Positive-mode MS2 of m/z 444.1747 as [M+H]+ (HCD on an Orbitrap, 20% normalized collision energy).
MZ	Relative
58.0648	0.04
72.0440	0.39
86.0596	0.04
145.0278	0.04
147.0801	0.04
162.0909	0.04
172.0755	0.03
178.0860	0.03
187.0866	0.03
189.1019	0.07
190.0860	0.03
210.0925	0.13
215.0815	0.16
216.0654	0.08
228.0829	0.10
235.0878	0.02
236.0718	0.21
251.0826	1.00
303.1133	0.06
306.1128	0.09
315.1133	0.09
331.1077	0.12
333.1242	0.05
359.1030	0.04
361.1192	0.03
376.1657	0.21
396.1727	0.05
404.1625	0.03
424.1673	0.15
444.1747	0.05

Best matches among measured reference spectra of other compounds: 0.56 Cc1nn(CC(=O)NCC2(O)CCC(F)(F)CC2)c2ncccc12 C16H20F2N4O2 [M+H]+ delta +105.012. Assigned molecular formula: C23H23F2N3O4. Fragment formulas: 424.1673 C23H23FN3O4+, 376.1657 C22H22N3O3+, 331.1077 C20H15N2O3+, 215.0815 C12H11N2O2+, 210.0925 C11H13FNO2+. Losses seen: FH (hydrogen fluoride) to 424.1673. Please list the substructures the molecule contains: amide; methoxy; benzene ring. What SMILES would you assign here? COc1cccc(C2(c3noc(C(F)(F)c4ccccc4OCC(=O)N(C)C)n3)CC2)c1.
